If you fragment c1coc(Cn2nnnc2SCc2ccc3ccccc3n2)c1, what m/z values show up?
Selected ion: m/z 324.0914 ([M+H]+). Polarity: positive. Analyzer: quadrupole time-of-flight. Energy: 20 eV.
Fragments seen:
strong (>30%): 81.033 174.038
medium (5-30%): 143.073 187.045 324.091
weak (<5%): 296.085
CCS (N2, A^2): 170.9
